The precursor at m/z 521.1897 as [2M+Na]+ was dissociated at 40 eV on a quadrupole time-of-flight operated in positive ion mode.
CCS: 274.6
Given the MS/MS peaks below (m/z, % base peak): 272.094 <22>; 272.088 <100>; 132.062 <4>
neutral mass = 249.1001
formula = C13H15NO4
